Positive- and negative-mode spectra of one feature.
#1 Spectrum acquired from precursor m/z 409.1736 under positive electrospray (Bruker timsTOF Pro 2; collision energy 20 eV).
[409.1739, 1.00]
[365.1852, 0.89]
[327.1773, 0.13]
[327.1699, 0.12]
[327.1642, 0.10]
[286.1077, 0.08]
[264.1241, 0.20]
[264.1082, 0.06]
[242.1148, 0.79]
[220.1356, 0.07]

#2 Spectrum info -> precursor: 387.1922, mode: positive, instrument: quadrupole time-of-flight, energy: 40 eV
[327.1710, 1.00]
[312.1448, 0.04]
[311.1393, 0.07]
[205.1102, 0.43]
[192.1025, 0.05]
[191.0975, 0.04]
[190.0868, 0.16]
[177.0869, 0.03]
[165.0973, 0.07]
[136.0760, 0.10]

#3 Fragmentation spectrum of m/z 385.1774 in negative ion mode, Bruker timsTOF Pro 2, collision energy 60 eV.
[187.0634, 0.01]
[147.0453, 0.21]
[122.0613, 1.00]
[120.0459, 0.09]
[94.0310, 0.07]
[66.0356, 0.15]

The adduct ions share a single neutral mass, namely 386.1844 from 409.1736 as [M+Na]+, 386.1849 from 387.1922 as [M+H]+, 386.1847 from 385.1774 as [M-H]-.
formula	C21H26N2O5
fragments	from the [M+H]+ precursor, 327.1710 C19H23N2O3+, 311.1393 C18H19N2O3+, 205.1102 C12H15NO2+, 190.0868 C11H12NO2+, 136.0760 C8H10NO+
smiles	COc1cc2c(cc1OC)C(CC(=O)O)N(Cc1noc3c1CCCC3)CC2
